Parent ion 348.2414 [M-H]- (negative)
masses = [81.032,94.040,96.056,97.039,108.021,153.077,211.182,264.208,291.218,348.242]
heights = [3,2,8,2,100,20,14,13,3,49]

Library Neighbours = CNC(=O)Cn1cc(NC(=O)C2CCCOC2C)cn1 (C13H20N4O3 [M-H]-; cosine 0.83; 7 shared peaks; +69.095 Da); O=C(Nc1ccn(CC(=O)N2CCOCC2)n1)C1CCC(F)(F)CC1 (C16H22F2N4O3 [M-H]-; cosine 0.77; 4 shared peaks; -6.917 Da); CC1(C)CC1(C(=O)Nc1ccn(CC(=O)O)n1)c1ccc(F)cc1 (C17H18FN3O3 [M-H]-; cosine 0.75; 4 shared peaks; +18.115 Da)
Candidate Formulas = C16H36N3O3P (-2.2 ppm), C18H31N5O2 (+2.6 ppm), C18H39NOS2 (+3.9 ppm), C13H32ClN9 (+5.0 ppm), C15H35N5O2S (-7.1 ppm); 11 CHNOPSFCl formulas within 10 ppm
Formula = C18H31N5O2
Precursor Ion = C18H30N5O2-
Fragments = 211.182 C12H23N2O-, 153.077 C6H9N4O-, 108.021 C4H2N3O-
Smiles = CNC(=O)Cn1cc(NC(=O)CNC2CCCCC2C(C)(C)C)cn1
Instrument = Bruker timsTOF Pro 2
Collision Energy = 40 eV
Ccs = 196.4
